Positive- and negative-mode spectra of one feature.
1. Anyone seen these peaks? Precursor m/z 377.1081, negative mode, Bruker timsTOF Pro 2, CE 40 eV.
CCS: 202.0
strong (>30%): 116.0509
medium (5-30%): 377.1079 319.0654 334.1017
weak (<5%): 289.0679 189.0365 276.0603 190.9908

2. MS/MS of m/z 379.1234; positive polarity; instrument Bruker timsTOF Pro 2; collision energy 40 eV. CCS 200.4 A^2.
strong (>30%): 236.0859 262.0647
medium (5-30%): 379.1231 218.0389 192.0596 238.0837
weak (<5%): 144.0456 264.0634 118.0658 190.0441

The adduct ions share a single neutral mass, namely 378.1154 from 377.1081 as [M-H]-; 378.1161 from 379.1234 as [M+H]+.
1. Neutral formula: C20H18N4O2S
2. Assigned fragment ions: from the [M+H]+ precursor, 262.0647 C12H12N3O2S+, 236.0859 C11H14N3OS+, 218.0389 C10H8N3OS+, 192.0596 C9H10N3S+, 144.0456 C9H6NO+
3. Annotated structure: O=C(Nc1ccc2nc(N3CCOCC3)sc2c1)c1cc2ccccc2[nH]1
4. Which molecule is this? N-[2-(morpholin-4-yl)-1,3-benzothiazol-6-yl]-1H-indole-2-carboxamide
